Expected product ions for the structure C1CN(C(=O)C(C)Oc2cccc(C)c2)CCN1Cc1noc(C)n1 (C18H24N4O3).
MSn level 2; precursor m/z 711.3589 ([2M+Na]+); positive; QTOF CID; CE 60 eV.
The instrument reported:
30-100%	261.1595 [C15H21N2O2+]
5-30%	135.0832 135.0786 [C7H12NaO+] 126.1181
0-5%	262.1571 84.0685 [C4H8N2+]
CCS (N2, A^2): 275.0
